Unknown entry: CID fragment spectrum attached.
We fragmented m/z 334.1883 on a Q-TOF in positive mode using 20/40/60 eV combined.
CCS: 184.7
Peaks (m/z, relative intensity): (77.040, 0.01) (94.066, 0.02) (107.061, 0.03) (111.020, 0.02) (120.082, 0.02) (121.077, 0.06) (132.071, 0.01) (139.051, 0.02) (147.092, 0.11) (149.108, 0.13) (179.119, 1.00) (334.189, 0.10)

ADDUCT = [M+H]+
FORMULA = C16H23N5O3
SMILES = CCOc1cc(C(=O)NC2CCCc3cnn(CCOC)c32)n[nH]1
NAME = 5-ethoxy-N-[1-(2-methoxyethyl)-4,5,6,7-tetrahydro-1H-indazol-7-yl]-1H-pyrazole-3-carboxamide
